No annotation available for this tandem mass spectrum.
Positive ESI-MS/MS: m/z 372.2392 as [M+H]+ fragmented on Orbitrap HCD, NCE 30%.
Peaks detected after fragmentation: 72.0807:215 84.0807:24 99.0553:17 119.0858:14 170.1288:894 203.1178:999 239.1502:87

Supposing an [M+H]+ ion, M works out to 372.2392 - 1.0073 = 371.2319 Da.
16 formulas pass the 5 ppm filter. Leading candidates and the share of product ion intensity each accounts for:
C20H29N5O2 -0.5 ppm, 100%
C11H31FN9O2P -0.8 ppm, 95%
C15H30ClN9 +1.8 ppm, 60%
Result: C20H29N5O2 explains the most MS/MS signal at -0.5 ppm, RDBE 9.
Peak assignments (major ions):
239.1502 C11H19N4O2+, loss of C9H11N
203.1178 C12H15N2O+, loss of C8H15N3O
170.1288 C8H16N3O+, loss of C12H14N2O
72.0807 C4H10N+, loss of C16H20N4O2
Substructure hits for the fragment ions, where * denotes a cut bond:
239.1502 *CCNC(=O)N1CCC(N2CCNC2=O)CC1
203.1178 *C(=O)NCCN1CCc2ccccc2C1
170.1288 *N1CCC(N2CCNC2=O)CC1
Identified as C1c2ccccc2CCN1CCNC(=O)N1CCC(N2CCNC2=O)CC1 (molecular formula C20H29N5O2).
